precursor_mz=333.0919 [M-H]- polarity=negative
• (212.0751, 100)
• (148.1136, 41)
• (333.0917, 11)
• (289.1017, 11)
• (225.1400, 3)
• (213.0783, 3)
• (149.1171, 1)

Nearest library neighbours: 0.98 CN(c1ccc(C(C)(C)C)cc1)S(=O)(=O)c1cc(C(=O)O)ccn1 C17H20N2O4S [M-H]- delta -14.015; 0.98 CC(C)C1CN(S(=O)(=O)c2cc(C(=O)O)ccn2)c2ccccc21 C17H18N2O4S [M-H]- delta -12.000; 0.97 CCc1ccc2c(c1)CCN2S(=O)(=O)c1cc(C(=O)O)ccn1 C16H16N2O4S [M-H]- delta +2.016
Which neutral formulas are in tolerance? C10H17F3N2O7 (+1.2 ppm), C16H18N2O4S (+1.3 ppm), C15H21Cl2FN2O (-6.9 ppm), C16H15FN2O5 (+8.0 ppm); 85 CHNOPSFCl formulas within 10 ppm
Chemical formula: C16H18N2O4S
Calculated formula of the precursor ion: C16H17N2O4S-
In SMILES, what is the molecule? CC(C)c1ccc(N(C)S(=O)(=O)c2cc(C(=O)O)ccn2)cc1
Putative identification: 2-{methyl[4-(propan-2-yl)phenyl]sulfamoyl}pyridine-4-carboxylic acid
Instrument: Bruker timsTOF Pro 2
Which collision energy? 20 eV
CCS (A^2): 178.1
